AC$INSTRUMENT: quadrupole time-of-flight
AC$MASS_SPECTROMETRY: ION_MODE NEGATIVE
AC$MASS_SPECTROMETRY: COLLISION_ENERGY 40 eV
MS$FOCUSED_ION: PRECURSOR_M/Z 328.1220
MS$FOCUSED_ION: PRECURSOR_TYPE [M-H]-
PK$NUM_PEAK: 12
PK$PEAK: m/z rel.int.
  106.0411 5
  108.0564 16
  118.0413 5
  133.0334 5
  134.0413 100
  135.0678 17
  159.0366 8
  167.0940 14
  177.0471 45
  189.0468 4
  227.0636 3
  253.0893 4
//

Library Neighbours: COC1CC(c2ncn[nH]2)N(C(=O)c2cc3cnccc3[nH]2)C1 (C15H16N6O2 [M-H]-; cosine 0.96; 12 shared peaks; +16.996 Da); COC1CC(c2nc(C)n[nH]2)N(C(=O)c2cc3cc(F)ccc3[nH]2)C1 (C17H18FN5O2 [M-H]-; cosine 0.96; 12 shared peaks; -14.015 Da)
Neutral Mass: 329.1288
Candidate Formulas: C8H18ClF2N9O (+0.6 ppm), C11H19F4N5S (-1.4 ppm), C16H16FN5O2 (+1.4 ppm), C16H19N5OS (-5.3 ppm), C11H14F3N9 (-9.6 ppm); 44 CHNOPSFCl formulas within 10 ppm
Formula: C16H16FN5O2
Smiles: COC1CC(c2ncn[nH]2)N(C(=O)c2cc3c(F)cccc3[nH]2)C1
